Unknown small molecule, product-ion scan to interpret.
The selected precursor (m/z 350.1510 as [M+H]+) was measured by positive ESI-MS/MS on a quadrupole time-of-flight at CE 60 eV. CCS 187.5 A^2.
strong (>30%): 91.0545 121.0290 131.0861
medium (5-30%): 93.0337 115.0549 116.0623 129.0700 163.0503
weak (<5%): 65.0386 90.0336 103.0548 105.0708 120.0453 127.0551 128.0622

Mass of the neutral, [M+H]+ basis: 350.1510 - 1.0073 = 349.1437 Da
64 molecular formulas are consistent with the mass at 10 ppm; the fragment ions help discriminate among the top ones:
C17H20FN3O4 -0.2 ppm, 100%
C13H19N9OS +1.1 ppm, 100%
C20H19N3O3 +3.1 ppm, 100%
C15H20ClN7O +5.5 ppm, 100%
Parsimony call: C20H19N3O3 (+3.1 ppm, RDBE 13) beats C17H20FN3O4, which covers the fragments equally but needs more heteroatom kinds.
Subformula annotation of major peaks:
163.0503 C8H7N2O2+, loss of C12H13NO
131.0861 C10H11+, loss of C10H9N3O3
129.0700 C10H9+, loss of C10H11N3O3
128.0622 C10H8+, loss of C10H12N3O3
116.0623 C9H8+, loss of C11H12N3O3
115.0549 C9H7+, loss of C11H13N3O3
103.0548 C8H7+, loss of C12H13N3O3
93.0337 C6H5O+, loss of C14H15N3O2
91.0545 C7H7+, loss of C13H13N3O3; benzyl/tropylium
Substructures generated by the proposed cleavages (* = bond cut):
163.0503 *Oc1ccc(-c2nnco2)cc1
131.0861 *C(c1ccccc1)C1CC1
129.0700 *C(c1ccccc1)C1CC1
93.0337 *Oc1ccc(*)cc1
Output: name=N-[cyclopropyl(phenyl)methyl]-2-[4-(1,3,4-oxadiazol-2-yl)phenoxy]acetamide; formula=C20H19N3O3; smiles=O=C(COc1ccc(-c2nnco2)cc1)NC(c1ccccc1)C1CC1
